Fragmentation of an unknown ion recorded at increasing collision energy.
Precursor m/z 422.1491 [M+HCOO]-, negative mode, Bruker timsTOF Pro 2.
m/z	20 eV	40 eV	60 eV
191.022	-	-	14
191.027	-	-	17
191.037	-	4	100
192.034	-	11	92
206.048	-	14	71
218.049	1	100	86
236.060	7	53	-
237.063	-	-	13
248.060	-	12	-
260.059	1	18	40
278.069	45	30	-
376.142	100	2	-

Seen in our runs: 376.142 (C19H23ClN3O3-) tops the low-energy scan, 191.037 (C10H8ClN2-) tops the high-energy scan.
Question: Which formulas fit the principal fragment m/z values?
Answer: 376.142 C19H23ClN3O3-, 278.069 C13H13ClN3O2-, 260.059 C13H11ClN3O-, 248.060 C12H11ClN3O-, 236.060 C11H11ClN3O-, 218.049 C11H9ClN3-, 206.048 C10H9ClN3-, 192.034 C9H7ClN3-
Question: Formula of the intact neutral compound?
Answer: C19H24ClN3O3
Question: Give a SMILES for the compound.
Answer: O=C(CC1(O)CCCCC1)Nc1cc(-c2ccc(Cl)cc2)nn1CCO
